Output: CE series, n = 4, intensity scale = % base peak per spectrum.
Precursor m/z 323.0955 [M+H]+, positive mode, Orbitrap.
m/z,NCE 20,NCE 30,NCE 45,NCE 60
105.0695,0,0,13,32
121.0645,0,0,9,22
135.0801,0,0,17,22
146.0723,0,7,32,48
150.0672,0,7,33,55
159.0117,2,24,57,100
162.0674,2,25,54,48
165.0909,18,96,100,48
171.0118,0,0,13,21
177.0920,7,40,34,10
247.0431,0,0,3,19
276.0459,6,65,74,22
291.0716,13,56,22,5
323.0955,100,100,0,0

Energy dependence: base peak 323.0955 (C16H17ClFN2O2+) at low CE -> 159.0117 (C6H5ClFN2+) at high CE.
1. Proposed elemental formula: C16H16ClFN2O2
2. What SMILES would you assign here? COc1cc2c(cc1OC)CN(c1ncc(Cl)cc1F)CC2
3. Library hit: 2-(5-chloro-3-fluoropyridin-2-yl)-6,7-dimethoxy-1,2,3,4-tetrahydroisoquinoline
